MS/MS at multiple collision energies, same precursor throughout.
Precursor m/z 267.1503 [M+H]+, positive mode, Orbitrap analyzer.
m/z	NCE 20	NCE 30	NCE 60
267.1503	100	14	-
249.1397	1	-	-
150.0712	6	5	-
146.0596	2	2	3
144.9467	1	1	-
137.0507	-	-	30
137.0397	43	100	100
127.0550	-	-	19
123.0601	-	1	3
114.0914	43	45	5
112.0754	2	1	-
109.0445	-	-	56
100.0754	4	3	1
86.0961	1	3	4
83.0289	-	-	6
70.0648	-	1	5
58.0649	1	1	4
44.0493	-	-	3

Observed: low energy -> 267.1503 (C14H20FN2O2+) base peak; high energy -> 137.0397 (C8H6FO+) base peak.
{"fragments": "137.0397 C8H6FO+, 114.0914 C6H12NO+, 109.0445 C7H6F+", "formula": "C14H19FN2O2", "smiles": "Cc1cc(C(=O)NCC2CN(C)CCO2)ccc1F"}
